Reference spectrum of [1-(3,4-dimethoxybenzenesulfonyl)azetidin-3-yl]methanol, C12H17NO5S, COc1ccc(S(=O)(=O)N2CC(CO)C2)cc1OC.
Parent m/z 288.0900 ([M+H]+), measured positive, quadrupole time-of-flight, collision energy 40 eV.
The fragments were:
moz=137.060 int=100
moz=77.039 int=69
moz=94.042 int=46
moz=122.037 int=40
moz=153.055 int=39
moz=79.055 int=28
moz=109.065 int=25
moz=125.060 int=22
moz=121.029 int=11
moz=66.047 int=10
moz=92.026 int=9
moz=81.070 int=8
